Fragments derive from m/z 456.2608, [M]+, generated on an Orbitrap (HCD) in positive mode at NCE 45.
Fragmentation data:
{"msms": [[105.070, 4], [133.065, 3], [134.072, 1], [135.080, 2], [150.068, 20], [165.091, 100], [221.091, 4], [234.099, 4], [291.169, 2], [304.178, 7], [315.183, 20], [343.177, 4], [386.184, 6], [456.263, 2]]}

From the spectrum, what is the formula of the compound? C24H34N5O4+. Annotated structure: COc1ccc(CC[N+]2=C3N=C4C(C(=O)N(CCC(C)C)C(=O)N4C)N3CCC2)cc1OC.
